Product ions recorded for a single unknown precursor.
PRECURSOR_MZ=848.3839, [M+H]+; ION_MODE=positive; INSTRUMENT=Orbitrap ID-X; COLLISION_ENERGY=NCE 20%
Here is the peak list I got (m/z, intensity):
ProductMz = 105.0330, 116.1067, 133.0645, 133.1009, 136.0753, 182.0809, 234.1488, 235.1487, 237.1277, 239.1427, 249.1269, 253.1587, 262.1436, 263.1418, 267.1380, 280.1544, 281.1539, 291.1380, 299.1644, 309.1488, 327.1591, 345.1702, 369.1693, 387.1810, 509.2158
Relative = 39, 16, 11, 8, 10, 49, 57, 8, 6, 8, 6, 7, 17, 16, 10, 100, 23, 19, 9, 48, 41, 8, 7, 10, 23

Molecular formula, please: C46H57NO14. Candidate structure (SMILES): CCCCCC(=O)NC(c1ccccc1)C(O)C(=O)OC1CC2(O)C(OC(=O)c3ccccc3)C3C4(OC(C)=O)COC4CC(O)C3(C)C(=O)C(OC(C)=O)C(=C1C)C2(C)C. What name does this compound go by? Taxol C.
